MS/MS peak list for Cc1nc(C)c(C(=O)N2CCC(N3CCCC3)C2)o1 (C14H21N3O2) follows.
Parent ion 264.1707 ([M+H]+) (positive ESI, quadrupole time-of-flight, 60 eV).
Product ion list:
96.045 999 C5H6NO+
68.050 264 C4H6N+
111.092 173 C6H11N2+
124.040 120 C6H6NO2+
112.100 102 C6H12N2+
96.082 95 C6H10N+
84.081 89 C5H10N+
124.112 68 C8H14N+
98.061 48 C5H8NO+
108.081 34 C7H10N+
94.065 34 C6H8N+
70.065 31 C4H8N+
82.066 25 C5H8N+
80.050 24 C5H6N+
81.057 21 C5H7N+
83.074 21 C5H9N+
